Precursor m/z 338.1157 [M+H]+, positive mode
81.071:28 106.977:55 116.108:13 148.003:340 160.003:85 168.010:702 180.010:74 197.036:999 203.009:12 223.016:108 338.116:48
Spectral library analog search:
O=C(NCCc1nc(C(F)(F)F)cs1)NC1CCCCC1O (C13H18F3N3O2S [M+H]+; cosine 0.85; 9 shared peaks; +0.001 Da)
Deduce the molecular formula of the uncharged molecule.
C13H18F3N3O2S
Which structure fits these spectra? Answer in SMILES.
O=C(NCCc1nc(C(F)(F)F)cs1)NC1CCC(O)CC1
Instrument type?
Bruker timsTOF Pro 2
Energy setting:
20/40/60 eV combined
CCS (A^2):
175.9
